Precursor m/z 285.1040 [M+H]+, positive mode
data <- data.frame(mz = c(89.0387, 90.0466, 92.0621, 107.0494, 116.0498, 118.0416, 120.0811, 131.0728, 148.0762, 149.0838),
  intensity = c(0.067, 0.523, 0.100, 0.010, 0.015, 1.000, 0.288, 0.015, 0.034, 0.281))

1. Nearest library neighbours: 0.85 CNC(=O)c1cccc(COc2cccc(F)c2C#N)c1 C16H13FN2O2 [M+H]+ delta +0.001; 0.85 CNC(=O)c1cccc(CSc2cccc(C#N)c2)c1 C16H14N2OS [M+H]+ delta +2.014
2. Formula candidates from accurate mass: C8H15ClF2N6O (+1.2 ppm), C16H13FN2O2 (+2.2 ppm), C8H18ClFN6S (-6.7 ppm), C9H10F2N8O (+7.6 ppm), C11H16N4O3S (+8.5 ppm); 31 CHNOPSFCl formulas within 10 ppm
3. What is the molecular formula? C16H13FN2O2
4. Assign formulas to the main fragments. 149.0838 C9H11NO+, 120.0811 C8H10N+, 118.0416 C8H6O+, 92.0621 C7H8+, 90.0466 C7H6+
5. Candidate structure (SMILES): CNC(=O)c1ccc(COc2cccc(F)c2C#N)cc1
6. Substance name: 4-[(2-cyano-3-fluorophenoxy)methyl]-N-methylbenzamide
7. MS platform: Bruker timsTOF Pro 2
8. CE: 40 eV
9. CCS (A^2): 158.5
